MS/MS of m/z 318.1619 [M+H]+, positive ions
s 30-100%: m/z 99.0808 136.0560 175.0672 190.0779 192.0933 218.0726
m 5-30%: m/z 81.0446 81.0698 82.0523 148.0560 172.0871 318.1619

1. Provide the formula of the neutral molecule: C17H20FN3O2
2. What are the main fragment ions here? 218.0726 C11H9FN3O+; 192.0933 C10H11FN3+; 190.0779 C10H9FN3+; 175.0672 C10H8FN2+; 172.0871 C10H10N3+; 99.0808 C6H11O+; 81.0698 C6H9+; 81.0446 C4H5N2+
3. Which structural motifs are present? amide; benzene ring; pyrazole; aryl fluoride
4. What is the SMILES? Cc1c(NC(=O)C2CCCOC2C)cnn1-c1ccccc1F
5. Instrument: Bruker timsTOF Pro 2
6. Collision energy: 40 eV
7. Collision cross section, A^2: 176.4
